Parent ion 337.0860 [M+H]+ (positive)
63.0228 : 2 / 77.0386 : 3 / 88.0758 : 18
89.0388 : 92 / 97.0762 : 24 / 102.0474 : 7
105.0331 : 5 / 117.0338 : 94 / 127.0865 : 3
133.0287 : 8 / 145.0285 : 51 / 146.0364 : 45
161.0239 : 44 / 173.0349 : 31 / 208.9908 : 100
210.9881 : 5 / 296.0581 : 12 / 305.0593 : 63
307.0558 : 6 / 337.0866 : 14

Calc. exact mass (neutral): 336.0780
Possible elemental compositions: C15H16N2O5S (+2.2 ppm), C9H19Cl2FN4O4 (+5.9 ppm), C16H17FN2OS2 (+6.2 ppm), C11H18ClN4O4P (+9.8 ppm); 103 CHNOPSFCl formulas within 10 ppm
Top-ranked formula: C15H16N2O5S
Connectivity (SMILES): COCCN(CCC#N)S(=O)(=O)c1ccc2oc(=O)ccc2c1
Instrument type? Bruker timsTOF Pro 2
Which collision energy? stepped 20/40/60 eV
Collision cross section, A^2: 173.8
